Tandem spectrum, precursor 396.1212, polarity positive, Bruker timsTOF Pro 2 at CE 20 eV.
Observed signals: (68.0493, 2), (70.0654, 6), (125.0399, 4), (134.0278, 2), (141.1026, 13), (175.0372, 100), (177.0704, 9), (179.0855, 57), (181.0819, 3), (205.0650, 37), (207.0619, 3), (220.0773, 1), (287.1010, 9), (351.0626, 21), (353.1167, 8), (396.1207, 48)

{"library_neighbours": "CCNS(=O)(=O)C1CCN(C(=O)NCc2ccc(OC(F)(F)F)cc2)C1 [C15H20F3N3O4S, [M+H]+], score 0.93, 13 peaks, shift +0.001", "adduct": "[M+H]+", "candidate_formulas": "C15H20F3N3O4S (+3.2 ppm), C22H18FNO5 (-7.5 ppm), C12H23Cl2N9S (-8.8 ppm); 155 CHNOPSFCl formulas within 10 ppm", "formula": "C15H20F3N3O4S", "fragments": "351.0626 C13H14F3N2O4S+; 287.1010 C13H14F3N2O2+; 175.0372 C8H6F3O+; 125.0399 C7H6FO+; 70.0654 C4H8N+", "smiles": "FC(F)Oc1ccc(CNC(=O)N2CCC(S(=O)(=O)NCC)C2)cc1F", "name": "N-{[4-(difluoromethoxy)-3-fluorophenyl]methyl}-3-(ethylsulfamoyl)pyrrolidine-1-carboxamide"}
